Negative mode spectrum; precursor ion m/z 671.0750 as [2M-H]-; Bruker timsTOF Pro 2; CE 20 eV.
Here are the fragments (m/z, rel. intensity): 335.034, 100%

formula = C14H12N2O6S
rdbe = 10
